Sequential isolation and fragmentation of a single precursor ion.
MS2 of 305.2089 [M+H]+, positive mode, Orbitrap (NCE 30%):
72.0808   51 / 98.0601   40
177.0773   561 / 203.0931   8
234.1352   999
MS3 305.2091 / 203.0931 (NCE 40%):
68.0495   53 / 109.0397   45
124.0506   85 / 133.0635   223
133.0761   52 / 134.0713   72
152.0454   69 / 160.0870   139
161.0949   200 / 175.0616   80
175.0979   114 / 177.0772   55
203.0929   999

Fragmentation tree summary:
C15H25N6O+, minus C5H14N2 gives C10H11N4O+
Which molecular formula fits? C15H24N6O. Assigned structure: C1CCN(C(=O)NCc2ccnc(N3CCN(C)CC3)n2)C1.
